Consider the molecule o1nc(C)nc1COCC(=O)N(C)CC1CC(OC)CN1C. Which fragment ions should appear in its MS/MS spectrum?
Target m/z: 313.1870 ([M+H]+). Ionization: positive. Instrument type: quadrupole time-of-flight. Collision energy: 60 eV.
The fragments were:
HIGH [> 30 %]	80.0506 [C5H6N+] / 81.0581 [C5H7N+] / 82.0658 [C5H8N+] / 94.0658 [C6H8N+] / 96.0816 [C6H10N+] / 97.0402 [C4H5N2O+] / 128.1077 [C7H14NO+]
MID [5–30 %]	84.0818 [C5H10N+]
Ion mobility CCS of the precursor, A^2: 167.8
